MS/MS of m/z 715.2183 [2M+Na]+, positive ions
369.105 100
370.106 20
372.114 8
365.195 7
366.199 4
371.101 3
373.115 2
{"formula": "C18H19FN2O2S", "instrument": "Bruker timsTOF Pro 2", "collision_energy": "20/40/60 eV combined", "ccs": "254.6"}
